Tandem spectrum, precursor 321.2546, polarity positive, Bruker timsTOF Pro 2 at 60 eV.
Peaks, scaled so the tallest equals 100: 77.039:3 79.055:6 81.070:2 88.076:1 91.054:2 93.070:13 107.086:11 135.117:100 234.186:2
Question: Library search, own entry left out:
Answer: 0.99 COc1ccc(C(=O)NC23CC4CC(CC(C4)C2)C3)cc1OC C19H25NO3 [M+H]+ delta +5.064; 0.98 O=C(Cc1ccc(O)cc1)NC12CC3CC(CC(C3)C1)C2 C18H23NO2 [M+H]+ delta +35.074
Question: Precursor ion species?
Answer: [M+H]+
Question: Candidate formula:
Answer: C19H32N2O2
Question: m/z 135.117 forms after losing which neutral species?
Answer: C9H18N2O2
Question: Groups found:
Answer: amide, tertiary amine, morpholine
Question: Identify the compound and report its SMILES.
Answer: CC(C)(CNC(=O)C12CC3CC(CC(C3)C1)C2)N1CCOCC1
